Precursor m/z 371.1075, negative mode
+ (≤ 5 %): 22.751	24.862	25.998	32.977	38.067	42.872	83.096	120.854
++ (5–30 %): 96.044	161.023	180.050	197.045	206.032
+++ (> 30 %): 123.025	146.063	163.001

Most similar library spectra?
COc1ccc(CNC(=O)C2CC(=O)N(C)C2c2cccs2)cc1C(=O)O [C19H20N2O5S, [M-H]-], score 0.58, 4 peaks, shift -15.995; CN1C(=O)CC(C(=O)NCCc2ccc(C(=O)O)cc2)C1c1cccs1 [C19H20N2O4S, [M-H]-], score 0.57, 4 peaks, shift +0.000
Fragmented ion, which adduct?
[M-H]-
What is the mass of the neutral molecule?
372.1144
So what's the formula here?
C19H20N2O4S
Groups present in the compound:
carboxylic acid; amide; lactam; benzene ring; thiophene
Annotation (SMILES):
CN(Cc1ccc(C(=O)O)cc1)C(=O)C1CC(=O)N(C)C1c1cccs1
What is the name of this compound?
4-({N-methyl-1-[1-methyl-5-oxo-2-(thiophen-2-yl)pyrrolidin-3-yl]formamido}methyl)benzoic acid
Which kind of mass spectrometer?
Bruker timsTOF Pro 2
CE:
60 eV
CCS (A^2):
211.5
